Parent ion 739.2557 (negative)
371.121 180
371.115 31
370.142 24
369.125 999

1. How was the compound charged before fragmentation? [2M-H]-
2. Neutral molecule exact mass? 370.1309
3. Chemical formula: C18H19ClN6O
4. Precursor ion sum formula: C36H37Cl2N12O2-
5. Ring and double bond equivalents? 12
6. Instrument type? Bruker timsTOF Pro 2
7. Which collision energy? 20 eV
8. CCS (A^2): 258.8
